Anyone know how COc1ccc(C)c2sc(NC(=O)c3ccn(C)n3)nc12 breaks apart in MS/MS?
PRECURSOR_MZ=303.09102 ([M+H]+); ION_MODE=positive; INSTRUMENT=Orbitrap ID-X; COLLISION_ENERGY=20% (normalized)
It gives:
质荷比 | 相对强度
:--- | :---
109.03910 | 28
127.04959 | 17
285.08035 | 2
303.09094 | 100
